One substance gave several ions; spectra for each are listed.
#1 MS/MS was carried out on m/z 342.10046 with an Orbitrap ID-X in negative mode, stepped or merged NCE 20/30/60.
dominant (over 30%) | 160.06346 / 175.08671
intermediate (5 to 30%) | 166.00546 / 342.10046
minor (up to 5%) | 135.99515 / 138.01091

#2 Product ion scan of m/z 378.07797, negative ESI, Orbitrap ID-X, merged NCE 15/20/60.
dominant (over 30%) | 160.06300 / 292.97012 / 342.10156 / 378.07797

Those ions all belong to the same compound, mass 343.1077 from 342.10046 as [M-H]-, 343.1086 from 378.07797 as [M+Cl]-.
FORMULA: C18H18ClN3O2
SMILES: CN1C(=O)CCc2cc(NC(=O)NCc3ccc(Cl)cc3)ccc21
